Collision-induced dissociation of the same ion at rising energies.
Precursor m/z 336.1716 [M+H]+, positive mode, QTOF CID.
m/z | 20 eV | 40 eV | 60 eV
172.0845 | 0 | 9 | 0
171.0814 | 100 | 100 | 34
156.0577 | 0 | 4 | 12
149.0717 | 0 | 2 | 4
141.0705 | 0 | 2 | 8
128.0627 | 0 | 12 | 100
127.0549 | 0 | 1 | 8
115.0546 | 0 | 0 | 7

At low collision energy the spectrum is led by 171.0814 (C12H11O+); at high energy, 128.0627 (C10H8+) takes over.
FRAGMENTS	171.0814 C12H11O+; 128.0627 C10H8+
FORMULA	C20H21N3O2
SMILES	COc1cc(CNC(=O)c2cc3n(n2)CCCC3)cc2ccccc12
